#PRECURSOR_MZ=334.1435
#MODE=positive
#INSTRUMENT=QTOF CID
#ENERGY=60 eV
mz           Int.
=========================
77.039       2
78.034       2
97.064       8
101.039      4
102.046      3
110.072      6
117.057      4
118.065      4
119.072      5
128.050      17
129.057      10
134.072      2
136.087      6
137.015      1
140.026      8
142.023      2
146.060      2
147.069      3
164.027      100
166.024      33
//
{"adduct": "[M+H]+", "neutral_mass": "333.1356", "formula": "C16H20ClN5O", "smiles": "CCNc1ccc(Cl)cc1C(=O)NC1CCc2nc(C)nn2C1"}
